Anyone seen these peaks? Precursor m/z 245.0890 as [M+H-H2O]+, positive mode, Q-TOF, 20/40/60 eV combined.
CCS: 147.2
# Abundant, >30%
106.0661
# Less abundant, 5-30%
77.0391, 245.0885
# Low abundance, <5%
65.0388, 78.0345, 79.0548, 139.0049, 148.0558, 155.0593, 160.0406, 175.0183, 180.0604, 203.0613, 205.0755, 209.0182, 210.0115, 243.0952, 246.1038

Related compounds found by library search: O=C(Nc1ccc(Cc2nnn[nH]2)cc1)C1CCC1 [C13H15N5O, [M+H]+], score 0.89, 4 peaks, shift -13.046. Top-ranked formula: C14H12F2N2O. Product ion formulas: 106.0661 C7H8N+; 78.0345 C5H4N+; 77.0391 C6H5+. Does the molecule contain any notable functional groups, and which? amide; benzene ring; pyridine; aryl fluoride. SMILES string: Cc1cccnc1CNC(=O)c1ccc(F)cc1F.
